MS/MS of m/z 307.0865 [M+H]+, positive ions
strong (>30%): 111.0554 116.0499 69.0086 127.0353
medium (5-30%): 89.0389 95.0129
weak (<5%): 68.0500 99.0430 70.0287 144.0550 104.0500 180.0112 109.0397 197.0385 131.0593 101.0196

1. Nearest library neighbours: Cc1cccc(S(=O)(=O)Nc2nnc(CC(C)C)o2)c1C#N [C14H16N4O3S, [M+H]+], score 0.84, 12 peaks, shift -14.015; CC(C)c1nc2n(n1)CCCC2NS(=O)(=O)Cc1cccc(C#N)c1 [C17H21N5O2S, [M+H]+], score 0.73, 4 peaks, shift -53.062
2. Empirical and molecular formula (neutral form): C13H14N4O3S
3. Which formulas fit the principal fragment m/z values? 116.0499 C8H6N+, 111.0554 C5H7N2O+, 89.0389 C7H5+, 69.0086 C2HN2O+
4. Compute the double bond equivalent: 9
5. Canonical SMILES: CCCc1nnc(NS(=O)(=O)c2cccc(C)c2C#N)o1
6. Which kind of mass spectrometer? Bruker timsTOF Pro 2
7. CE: 40 eV
8. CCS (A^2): 166.1
